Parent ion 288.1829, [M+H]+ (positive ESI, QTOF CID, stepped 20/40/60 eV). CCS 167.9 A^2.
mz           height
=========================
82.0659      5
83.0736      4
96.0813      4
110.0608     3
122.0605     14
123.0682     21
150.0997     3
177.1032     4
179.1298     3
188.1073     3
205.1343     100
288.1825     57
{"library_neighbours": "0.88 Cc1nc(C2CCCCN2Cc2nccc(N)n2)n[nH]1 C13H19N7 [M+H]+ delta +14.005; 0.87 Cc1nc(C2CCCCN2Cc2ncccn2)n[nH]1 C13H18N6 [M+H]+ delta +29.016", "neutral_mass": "287.1746", "formula": "C15H21N5O", "name": "4-methoxy-2-{[2-(5-methyl-1H-1,2,4-triazol-3-yl)piperidin-1-yl]methyl}pyridine", "smiles": "N1(Cc2cc(OC)ccn2)CCCCC1c1n[nH]c(C)n1"}
